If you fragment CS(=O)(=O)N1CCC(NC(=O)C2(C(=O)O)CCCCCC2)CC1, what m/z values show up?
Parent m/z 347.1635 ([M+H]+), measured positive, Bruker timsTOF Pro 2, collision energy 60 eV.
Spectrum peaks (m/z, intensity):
84.081 100 C5H10N+
95.086 83 C7H11+
67.054 19 C5H7+
108.012 13 C2H6NO2S+
162.060 13 C6H12NO2S+
93.071 11 C7H9+
82.066 9 C5H8N+
83.073 9 C5H9N+
125.008 6
80.049 3 C5H6N+
79.055 2 C6H7+
127.086 2 C6H11N2O+
68.049 2 C4H6N+
138.000 2
94.066 2 C6H8N+
CCS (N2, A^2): 174.3
